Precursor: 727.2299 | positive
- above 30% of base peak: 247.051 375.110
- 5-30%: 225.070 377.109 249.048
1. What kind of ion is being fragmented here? [2M+Na]+
2. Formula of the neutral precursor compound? C15H20N4O4S
3. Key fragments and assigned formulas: 247.051 C10H12N2NaO2S+; 225.070 C10H13N2O2S+
4. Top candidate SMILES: COCCc1noc(CN2CCCc3ccc(S(N)(=O)=O)cc32)n1
5. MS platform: Bruker timsTOF Pro 2
6. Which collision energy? 60 eV
7. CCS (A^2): 246.0
